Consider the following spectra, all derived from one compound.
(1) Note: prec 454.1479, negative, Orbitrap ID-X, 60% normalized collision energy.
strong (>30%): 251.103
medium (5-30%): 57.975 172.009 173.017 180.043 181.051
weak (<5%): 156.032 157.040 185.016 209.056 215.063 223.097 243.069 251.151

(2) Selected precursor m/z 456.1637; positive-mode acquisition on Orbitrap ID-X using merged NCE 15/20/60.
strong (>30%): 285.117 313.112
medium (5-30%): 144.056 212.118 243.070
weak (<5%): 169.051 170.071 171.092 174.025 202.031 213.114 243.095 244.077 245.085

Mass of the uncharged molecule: 455.1552 from 454.1479 as [M-H]-; 455.1564 from 456.1637 as [M+H]+.
Best-fit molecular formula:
C21H25N7OS2
Assign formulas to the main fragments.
from the [M-H]- precursor, 181.051 C10H5N4-, 180.043 C10H4N4-
Structure, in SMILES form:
CCCc1nnc(NC(=O)C(CC)Sc2nnc3c4ccccc4n(CCC)c3n2)s1
Molecule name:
N-(5-propyl-1,3,4-thiadiazol-2-yl)-2-[(5-propyl-5H-[1,2,4]triazino[5,6-b]indol-3-yl)sulfanyl]butanamide
